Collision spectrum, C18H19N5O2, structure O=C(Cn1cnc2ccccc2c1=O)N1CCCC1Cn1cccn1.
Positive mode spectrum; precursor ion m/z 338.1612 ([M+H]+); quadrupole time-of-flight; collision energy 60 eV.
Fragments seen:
(81.045 0.02) (C4H5N2+) | (84.081 0.10) (C5H10N+) | (102.034 0.23) (C7H4N+) | (129.045 1.00) (C8H5N2+) | (130.029 0.46) (C8H4NO+) | (132.045 0.05) | (159.056 0.27) (C9H7N2O+)
